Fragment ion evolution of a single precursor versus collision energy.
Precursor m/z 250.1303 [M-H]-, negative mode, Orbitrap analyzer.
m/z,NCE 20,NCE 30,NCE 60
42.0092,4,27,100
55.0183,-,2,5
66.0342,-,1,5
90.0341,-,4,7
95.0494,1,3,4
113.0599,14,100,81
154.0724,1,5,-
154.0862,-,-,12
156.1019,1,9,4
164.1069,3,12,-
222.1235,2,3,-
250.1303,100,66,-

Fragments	164.1069 C10H14NO-, 113.0599 C6H9O2-
Formula	C11H17N5O2
Smiles	CC1(C)CC1C(=O)N1CCOC(c2nn[nH]n2)C1
